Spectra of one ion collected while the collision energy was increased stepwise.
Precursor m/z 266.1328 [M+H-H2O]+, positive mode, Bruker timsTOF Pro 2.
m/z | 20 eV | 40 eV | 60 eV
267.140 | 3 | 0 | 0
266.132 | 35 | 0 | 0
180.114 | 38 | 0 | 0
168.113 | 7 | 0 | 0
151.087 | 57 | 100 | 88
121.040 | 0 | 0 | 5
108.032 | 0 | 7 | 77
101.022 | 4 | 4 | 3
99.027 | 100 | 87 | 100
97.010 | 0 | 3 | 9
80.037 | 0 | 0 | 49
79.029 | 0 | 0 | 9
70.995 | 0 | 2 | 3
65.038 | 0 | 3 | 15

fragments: 180.114 C9H14N3O+; 151.087 C8H11N2O+; 108.032 C5H4N2O+; 99.027 C5H7S+; 80.037 C4H4N2+; 65.038 C5H5+
formula: C13H21N3O2S
name: N-[(3-hydroxythiolan-3-yl)methyl]-3-(2-methylpropyl)-1H-pyrazole-5-carboxamide
smiles: CC(C)Cc1cc(C(=O)NCC2(O)CCSC2)[nH]n1
